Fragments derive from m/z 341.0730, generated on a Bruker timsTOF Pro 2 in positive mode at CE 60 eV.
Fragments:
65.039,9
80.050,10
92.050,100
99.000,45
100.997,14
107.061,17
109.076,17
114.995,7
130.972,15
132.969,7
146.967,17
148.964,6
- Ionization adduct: [M+H]+
- Mass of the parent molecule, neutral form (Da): 340.0648
- Label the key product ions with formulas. 146.967 C5H4ClOS+; 130.972 C5H4ClS+; 109.076 C6H9N2+; 107.061 C6H7N2+; 99.000 C5H4Cl+; 92.050 C6H6N+; 80.050 C5H6N+
- For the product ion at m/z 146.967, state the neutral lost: C10H14N2O2
- Identify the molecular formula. C15H17ClN2O3S
- What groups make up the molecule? sulfonamide; benzene ring; pyridine; aryl chloride
- Which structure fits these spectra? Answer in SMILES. CCCOc1ccc(Cl)cc1S(=O)(=O)NCc1ccccn1
- Compound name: 5-chloro-2-propoxy-N-[(pyridin-2-yl)methyl]benzene-1-sulfonamide
